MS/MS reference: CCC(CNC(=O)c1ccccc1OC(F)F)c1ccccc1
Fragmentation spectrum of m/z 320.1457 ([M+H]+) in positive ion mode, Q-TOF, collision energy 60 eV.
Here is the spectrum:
# S 30-100%
91.054
# M 5-30%
65.039, 93.034, 95.029, 121.029
# W 0-5%
123.024
Collision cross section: 170.0
